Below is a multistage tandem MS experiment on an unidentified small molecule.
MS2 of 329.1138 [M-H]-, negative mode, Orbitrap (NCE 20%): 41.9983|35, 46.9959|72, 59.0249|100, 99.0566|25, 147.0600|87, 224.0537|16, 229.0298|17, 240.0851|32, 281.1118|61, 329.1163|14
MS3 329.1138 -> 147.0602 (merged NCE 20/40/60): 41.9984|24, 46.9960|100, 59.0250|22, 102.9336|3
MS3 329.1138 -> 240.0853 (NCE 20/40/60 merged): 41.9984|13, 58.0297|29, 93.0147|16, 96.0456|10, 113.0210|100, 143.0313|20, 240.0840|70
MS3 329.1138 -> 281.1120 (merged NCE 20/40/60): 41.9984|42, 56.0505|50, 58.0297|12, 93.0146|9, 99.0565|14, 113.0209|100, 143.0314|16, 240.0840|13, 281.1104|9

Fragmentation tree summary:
C15H19F2N2O2S- -(C10H8F2O)-> C5H11N2OS-
C15H19F2N2O2S- -(CHFO)-> C14H18FN2OS-
{"formula": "C15H20F2N2O2S", "smiles": "CSCC(C)NC(=O)NC1CCOC1c1ccc(F)c(F)c1"}
